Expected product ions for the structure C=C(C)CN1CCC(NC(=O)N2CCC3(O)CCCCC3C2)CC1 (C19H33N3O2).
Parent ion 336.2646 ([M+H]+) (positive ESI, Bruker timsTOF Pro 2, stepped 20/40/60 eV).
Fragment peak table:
30-100%: 138.128 [C9H16N+], 181.134 [C10H17N2O+], 336.265 [C19H34N3O2+]
5-30%: 109.102 [C8H13+], 125.071 [C6H9N2O+], 156.139 [C9H18NO+], 182.131 [C9H16N3O+]
0-5%: 67.054 [C5H7+], 79.054 [C6H7+], 82.065 [C5H8N+], 84.081 [C5H10N+], 88.039, 93.070 [C7H9+], 95.086 [C7H11+], 121.101 [C9H13+], 136.113 [C9H14N+]
